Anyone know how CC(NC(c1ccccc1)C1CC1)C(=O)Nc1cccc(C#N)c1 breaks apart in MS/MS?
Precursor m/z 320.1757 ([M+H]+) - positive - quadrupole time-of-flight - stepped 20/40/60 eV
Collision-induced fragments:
> 91.0546(56) <C7H7+>
> 130.0651(31) <C9H8N+>
> 131.0861(46) <C10H11+>
> 171.0921(61) <C11H11N2+>
> 206.0938(46)
> 249.1387(1000) <C17H17N2+>
> 320.1761(159) <C20H22N3O+>
CCS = 176.8
